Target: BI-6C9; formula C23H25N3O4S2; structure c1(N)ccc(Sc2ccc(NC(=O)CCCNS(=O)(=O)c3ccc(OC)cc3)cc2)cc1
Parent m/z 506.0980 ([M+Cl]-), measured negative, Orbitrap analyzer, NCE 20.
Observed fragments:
<peaks>
186.0224	0.02 "C7H8NO3S-"
215.0638	0.06
470.1196	1.00 "C23H24N3O4S2-"
</peaks>
